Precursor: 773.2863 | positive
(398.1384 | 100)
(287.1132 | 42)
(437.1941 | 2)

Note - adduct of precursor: [2M+Na]+
Neutral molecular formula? C20H22FNO5
MS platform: Bruker timsTOF Pro 2
CE: 20/40/60 eV combined
CCS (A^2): 268.3
